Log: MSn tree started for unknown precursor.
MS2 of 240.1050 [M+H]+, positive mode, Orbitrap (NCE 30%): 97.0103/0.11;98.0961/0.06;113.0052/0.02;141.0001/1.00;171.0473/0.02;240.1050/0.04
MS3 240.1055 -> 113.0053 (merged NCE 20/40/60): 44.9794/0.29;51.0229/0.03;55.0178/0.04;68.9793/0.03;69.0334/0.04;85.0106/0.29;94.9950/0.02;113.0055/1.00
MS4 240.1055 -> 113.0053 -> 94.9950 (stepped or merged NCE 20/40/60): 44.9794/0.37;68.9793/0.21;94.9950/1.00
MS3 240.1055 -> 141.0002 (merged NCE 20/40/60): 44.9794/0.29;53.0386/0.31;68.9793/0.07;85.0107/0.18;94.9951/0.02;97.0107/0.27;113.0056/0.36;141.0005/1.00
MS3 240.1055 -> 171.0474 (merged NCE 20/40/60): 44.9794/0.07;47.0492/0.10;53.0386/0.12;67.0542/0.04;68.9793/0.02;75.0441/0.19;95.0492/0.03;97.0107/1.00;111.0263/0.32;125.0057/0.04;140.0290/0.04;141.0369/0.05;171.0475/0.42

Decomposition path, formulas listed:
C12H18NO2S+ -(C7H13NO)-> C5H5OS+ -(H2O)-> C5H3S+
C12H18NO2S+ -(C6H13N)-> C6H5O2S+
{"formula": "C12H17NO2S", "smiles": "CC1CCCN(Cc2ccc(C(=O)O)s2)C1"}
